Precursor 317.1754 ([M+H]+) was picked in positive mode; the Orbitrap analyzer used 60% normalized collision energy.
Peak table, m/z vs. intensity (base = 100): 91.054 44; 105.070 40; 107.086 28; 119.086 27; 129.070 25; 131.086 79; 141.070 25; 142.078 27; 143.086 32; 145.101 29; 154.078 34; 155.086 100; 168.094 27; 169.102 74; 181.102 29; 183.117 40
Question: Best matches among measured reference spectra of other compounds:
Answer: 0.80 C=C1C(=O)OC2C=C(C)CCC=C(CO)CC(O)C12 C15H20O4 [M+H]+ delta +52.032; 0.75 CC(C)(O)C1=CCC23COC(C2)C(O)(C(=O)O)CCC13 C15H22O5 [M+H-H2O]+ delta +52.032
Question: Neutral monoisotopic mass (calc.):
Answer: 316.1675
Question: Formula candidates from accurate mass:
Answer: C11H26ClFN4O3 (+1.2 ppm), C12H21F5N4 (-1.6 ppm), C19H24O4 (+2.1 ppm), C9H22F2N6O4 (+3.4 ppm); 14 CHNOPSFCl formulas within 5 ppm
Question: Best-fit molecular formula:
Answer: C19H24O4
Question: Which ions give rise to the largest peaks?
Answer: 169.102 C13H13+, 155.086 C12H11+, 131.086 C10H11+, 105.070 C8H9+, 91.054 C7H7+
Question: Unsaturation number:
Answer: 8
Question: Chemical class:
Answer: Dicarboxylic acids and derivatives
Question: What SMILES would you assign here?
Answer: C=CC1(C)C=C2C(=O)OC(=O)C3=C(CCCC3(C)C)C2(O)CC1
Question: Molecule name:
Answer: 11a-Hydroxy-4,4,9-trimethyl-9-vinyl-1,2,3,4,9,10,11,11a-octahydrodibenzo[c,e]oxepine-5,7-dione
